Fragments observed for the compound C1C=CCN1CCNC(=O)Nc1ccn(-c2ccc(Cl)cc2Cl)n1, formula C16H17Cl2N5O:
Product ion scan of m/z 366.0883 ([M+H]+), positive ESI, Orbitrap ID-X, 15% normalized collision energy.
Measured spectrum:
96.0803 [7] [C6H10N+]
111.0912 [5] [C6H11N2+]
113.1068 [97] [C6H13N2+]
139.0862 [6] [C7H11N2O+]
253.9880 [11] [C10H6Cl2N3O+]
297.0303 [29] [C12H11Cl2N4O+]
366.0874 [100] [C16H18Cl2N5O+]
